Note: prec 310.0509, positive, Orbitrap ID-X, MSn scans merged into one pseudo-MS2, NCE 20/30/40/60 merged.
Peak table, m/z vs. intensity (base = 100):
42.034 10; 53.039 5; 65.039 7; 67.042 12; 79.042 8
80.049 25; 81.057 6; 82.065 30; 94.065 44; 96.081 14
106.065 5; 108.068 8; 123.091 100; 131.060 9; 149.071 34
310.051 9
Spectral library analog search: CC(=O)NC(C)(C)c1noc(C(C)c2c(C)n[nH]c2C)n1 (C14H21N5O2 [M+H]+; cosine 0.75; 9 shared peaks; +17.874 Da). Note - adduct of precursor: [M+H-H2O]+. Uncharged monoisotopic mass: 327.0541. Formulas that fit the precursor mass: C14H15Cl2N3O2 (+0.2 ppm), C13H9N7O2S (+1.1 ppm), C12H13F4NO3S (-3.2 ppm), C18H11F2NOS (+3.8 ppm), C12H14ClN5O2S (-4.5 ppm); 43 CHNOPSFCl formulas within 5 ppm. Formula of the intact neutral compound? C14H15Cl2N3O2. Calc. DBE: 8. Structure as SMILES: Cn1cccc1C(O)CNC(=O)Nc1ccc(Cl)c(Cl)c1.
